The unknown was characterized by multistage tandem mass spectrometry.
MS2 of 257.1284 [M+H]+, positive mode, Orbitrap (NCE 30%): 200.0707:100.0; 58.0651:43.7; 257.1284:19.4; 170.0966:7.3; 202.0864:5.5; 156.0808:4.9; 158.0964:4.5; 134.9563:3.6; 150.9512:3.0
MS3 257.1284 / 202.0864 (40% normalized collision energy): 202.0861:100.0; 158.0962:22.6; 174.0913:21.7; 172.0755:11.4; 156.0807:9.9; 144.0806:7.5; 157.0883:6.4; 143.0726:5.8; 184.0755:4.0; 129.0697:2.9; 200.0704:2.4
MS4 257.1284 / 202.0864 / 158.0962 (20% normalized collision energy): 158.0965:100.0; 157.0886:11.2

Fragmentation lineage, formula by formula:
C15H17N2O2+, minus C3H5N gives C12H12NO2+, minus CO2 gives C11H12N+
Q: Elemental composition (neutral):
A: C15H16N2O2
Q: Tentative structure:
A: CCN1CCc2nc3ccccc3c(C(=O)O)c2C1
